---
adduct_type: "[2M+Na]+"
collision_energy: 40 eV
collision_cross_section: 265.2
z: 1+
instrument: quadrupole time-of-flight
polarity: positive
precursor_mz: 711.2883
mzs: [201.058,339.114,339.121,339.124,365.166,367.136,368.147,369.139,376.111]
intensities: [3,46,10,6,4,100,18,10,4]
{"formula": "C17H20N4O4"}
